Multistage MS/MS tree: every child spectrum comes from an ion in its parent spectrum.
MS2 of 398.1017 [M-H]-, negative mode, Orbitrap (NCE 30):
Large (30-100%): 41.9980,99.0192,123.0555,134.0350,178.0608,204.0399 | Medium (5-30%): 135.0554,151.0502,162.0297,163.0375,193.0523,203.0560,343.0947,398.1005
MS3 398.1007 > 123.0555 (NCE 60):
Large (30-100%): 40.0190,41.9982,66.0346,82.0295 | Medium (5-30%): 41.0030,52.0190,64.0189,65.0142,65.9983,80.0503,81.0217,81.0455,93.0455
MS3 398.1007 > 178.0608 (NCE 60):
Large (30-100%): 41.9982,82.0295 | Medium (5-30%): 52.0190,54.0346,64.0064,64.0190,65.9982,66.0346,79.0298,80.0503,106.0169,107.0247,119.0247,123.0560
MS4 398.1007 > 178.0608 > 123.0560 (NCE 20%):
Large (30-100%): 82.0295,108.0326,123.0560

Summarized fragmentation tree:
C19H17ClN5O3- -(C11H9ClN2O)-> C8H8N3O2- -(C2HNO)-> C6H7N2O-
Formula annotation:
C19H18ClN5O3
Candidate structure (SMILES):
c12c(C)nn(CC(=O)NCCc3c[nH]c4ccc(Cl)cc34)c(=O)c1noc2C
What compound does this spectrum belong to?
N-[2-(5-CHLORO-1H-INDOL-3-YL)ETHYL]-2-{3,4-DIMETHYL-7-OXO-6H,7H-[1,2]OXAZOLO[3,4-D]PYRIDAZIN-6-YL}ACETAMIDE
